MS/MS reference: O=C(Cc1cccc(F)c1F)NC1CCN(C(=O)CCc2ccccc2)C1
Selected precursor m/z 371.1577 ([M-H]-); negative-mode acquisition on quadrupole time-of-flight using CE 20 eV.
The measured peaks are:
INTENSE, >30%:
127.037 [C7H5F2-], 351.152 [C21H20FN2O2-]
MODERATE, 5-30%:
219.094 [C12H12FN2O-], 150.037
FAINT, <5%:
371.158 [C21H21F2N2O2-]
